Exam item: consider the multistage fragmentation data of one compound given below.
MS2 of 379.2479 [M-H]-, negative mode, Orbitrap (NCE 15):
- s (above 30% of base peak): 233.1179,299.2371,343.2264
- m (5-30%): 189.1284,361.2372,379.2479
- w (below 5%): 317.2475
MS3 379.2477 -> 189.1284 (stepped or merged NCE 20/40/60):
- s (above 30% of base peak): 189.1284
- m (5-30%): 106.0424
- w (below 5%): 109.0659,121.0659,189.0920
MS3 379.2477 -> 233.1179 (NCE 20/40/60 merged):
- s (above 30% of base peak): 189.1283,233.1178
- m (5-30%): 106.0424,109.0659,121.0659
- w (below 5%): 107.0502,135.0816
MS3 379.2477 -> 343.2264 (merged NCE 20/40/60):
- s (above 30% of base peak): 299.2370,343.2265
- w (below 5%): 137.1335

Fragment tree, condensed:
C22H35O5- -(C9H18O4)-> C13H17O-
C22H35O5- -(C8H18O2)-> C14H17O3-
C22H35O5- -(H4O2)-> C22H31O3-
{"formula": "C22H36O5", "smiles": "CCCCC(C)CC(O)C=CC1C(O)CC(=O)C1CCCCC=CC(=O)O", "name": "Limaprost"}
